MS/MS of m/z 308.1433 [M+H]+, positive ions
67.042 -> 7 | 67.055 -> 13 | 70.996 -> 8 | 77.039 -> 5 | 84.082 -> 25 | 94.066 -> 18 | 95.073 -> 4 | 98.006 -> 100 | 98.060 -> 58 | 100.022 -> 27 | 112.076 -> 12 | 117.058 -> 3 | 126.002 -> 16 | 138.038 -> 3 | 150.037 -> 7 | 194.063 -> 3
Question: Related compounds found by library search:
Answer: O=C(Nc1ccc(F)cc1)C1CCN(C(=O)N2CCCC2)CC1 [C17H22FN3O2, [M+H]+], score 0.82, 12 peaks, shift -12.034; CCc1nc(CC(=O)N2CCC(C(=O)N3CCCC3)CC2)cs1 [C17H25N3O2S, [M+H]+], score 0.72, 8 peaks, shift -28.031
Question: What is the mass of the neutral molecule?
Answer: 307.1354
Question: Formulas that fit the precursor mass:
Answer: C13H15F2N7 (+1.1 ppm), C15H21N3O2S (+1.9 ppm), C17H19F2NO2 (-7.7 ppm), C8H21F3N5O2P (-8.1 ppm), C12H25N3O2S2 (-9.1 ppm); 32 CHNOPSFCl formulas within 10 ppm
Question: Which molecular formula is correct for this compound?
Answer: C15H21N3O2S
Question: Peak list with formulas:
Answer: 100.022 C4H6NS+; 98.060 C5H8NO+; 98.006 C4H4NS+
Question: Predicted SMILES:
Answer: O=C(Nc1ccsc1)C1CCN(C(=O)N2CCCC2)CC1
Question: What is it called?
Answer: 1-(pyrrolidine-1-carbonyl)-N-(thiophen-3-yl)piperidine-4-carboxamide
Question: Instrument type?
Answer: Bruker timsTOF Pro 2
Question: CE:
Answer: 60 eV
Question: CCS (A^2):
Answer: 174.2
